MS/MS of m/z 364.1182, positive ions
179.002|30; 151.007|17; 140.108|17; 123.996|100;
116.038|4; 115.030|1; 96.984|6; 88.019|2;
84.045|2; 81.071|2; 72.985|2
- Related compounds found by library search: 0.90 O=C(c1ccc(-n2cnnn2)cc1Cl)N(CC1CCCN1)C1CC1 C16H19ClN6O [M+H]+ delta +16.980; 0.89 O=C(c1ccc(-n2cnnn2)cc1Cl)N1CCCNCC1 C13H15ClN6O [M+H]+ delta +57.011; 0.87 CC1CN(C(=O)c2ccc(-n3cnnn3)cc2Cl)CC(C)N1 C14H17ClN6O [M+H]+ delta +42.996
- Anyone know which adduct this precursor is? [M+H]+
- Formula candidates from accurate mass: C12H19F2N7S2 (-0.6 ppm), C16H18ClN5O3 (+3.0 ppm), C12H22N5O4PS (-5.8 ppm); 103 CHNOPSFCl formulas within 10 ppm
- State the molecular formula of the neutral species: C16H18ClN5O3
- Putative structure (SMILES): O=C(O)CCC1CCCCN1C(=O)c1ccc(-n2cnnn2)cc1Cl
- MS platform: Bruker timsTOF Pro 2
- Collision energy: 60 eV
- Collision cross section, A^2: 185.2
